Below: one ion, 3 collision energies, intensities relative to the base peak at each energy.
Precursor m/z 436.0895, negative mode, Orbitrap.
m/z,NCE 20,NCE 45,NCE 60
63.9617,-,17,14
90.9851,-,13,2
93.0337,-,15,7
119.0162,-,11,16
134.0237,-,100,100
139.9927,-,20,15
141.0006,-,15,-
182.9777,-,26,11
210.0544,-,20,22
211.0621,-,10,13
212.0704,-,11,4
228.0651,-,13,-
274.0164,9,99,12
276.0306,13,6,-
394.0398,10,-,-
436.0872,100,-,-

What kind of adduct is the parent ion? [M-H]-. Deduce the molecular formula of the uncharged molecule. C20H23NO6S2. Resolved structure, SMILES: CC(C)Oc1ccccc1NC(=O)c1ccc(S(=O)(=O)C2CCS(=O)(=O)C2)cc1.
